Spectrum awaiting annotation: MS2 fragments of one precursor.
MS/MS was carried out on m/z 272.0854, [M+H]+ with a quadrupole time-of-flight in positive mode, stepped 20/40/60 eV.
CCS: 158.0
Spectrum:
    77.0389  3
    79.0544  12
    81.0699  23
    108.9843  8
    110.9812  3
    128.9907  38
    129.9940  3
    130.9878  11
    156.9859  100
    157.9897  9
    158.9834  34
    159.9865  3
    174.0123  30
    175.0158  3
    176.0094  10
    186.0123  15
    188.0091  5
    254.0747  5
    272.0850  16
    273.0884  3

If [M+H]+ is correct, the neutral compound is 272.0854 - 1.0073 = 271.0781 Da.
A 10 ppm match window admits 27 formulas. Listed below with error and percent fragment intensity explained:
C8H12F3N3O4 +0.5 ppm, 71%
C13H15ClFNO2 +2.2 ppm, 77%
C12H15FNO3P +2.8 ppm, 79%
C7H10FN9S +6.4 ppm, 73%
C15H14NO2P +7.0 ppm, 74%
No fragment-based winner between C13H15ClFNO2 and C12H15FNO3P; C13H15ClFNO2 is assigned (+2.2 ppm, RDBE 6).
Explaining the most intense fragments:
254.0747 C13H14ClFNO+, loss of water (H2O)
186.0123 C8H6ClFNO+, loss of C5H10O
174.0123 C7H6ClFNO+, loss of C6H10O
156.9859 C7H3ClFO+, loss of C6H13NO
128.9907 C6H3ClF+, loss of C7H13NO2
108.9843 C6H2Cl+, loss of C7H14FNO2
81.0699 C6H9+, loss of C7H7ClFNO2
79.0544 C6H7+, loss of C7H9ClFNO2
77.0389 C6H5+, loss of C7H11ClFNO2; phenyl
Candidate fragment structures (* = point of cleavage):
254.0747 *CCCC(*)CCNC(=O)c1cc(Cl)ccc1F
186.0123 *CNC(=O)c1cc(Cl)ccc1F
174.0123 *NC(=O)c1cc(Cl)ccc1F
156.9859 *C(=O)c1cc(Cl)ccc1F
Final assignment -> 5-chloro-2-fluoro-N-[2-(oxolan-2-yl)ethyl]benzamide, C13H15ClFNO2, O=C(NCCC1CCCO1)c1cc(Cl)ccc1F
